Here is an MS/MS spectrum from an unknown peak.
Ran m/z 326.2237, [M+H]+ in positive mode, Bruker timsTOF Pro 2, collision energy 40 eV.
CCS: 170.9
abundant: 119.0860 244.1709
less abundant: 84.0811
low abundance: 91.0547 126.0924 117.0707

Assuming [M+H]+, subtracting the adduct gives 326.2237 - 1.0073 = 325.2164 Da for the neutral.
Of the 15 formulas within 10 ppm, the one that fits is C20H27N3O (+3.1 ppm, RDBE 9).
Formulas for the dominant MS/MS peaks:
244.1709 C16H22NO+, loss of C4H6N2
119.0860 C9H11+, loss of C11H17N3O
84.0811 C5H10N+, loss of C15H18N2O
Fragment-to-structure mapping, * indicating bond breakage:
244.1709 *CC1CCCN1C(=O)CCc1ccc(C)cc1C
119.0860 *Cc1ccc(C)cc1C
84.0811 *CC1CCCN1*
Spectrum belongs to 3-(2,4-dimethylphenyl)-1-{2-[(2-methyl-1H-imidazol-1-yl)methyl]pyrrolidin-1-yl}propan-1-one (C20H27N3O); structure given as Cc1ccc(CCC(=O)N2CCCC2Cn2ccnc2C)c(C)c1.
Configuration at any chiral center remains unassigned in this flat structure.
